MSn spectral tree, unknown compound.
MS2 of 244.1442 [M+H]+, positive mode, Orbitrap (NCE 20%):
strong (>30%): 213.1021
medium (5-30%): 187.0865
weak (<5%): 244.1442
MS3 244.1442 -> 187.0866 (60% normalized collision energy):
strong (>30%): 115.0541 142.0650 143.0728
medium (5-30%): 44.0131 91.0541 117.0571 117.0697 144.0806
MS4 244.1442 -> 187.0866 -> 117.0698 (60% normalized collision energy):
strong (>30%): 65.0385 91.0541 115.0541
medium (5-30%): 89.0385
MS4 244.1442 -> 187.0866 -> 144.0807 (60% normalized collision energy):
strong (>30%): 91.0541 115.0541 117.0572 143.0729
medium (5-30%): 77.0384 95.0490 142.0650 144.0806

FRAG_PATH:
C14H18N3O+ -(C3H7N)-> C11H11N2O+ -(CHNO)-> C10H10N+
1. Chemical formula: C14H17N3O
2. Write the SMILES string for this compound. CNC1CCc2[nH]c3ccc(C(N)=O)cc3c2C1
3. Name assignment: Frovatriptan
